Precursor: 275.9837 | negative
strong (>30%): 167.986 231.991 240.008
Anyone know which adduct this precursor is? [M+Cl]-. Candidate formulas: C10H8ClNO4 (+0.5 ppm), C8H10ClF2NOS (+1.4 ppm), C7H10F2NO2PS (+2.1 ppm), C6H6F3N3O2S (+4.2 ppm), C7H9ClFNO5 (-4.3 ppm); 12 CHNOPSFCl formulas within 5 ppm. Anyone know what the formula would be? C10H8ClNO4. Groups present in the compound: carboxylic acid, benzene ring, aryl chloride. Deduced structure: O=C(O)CCn1c(=O)oc2cc(Cl)ccc21. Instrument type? Orbitrap ID-X. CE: 15% (normalized).
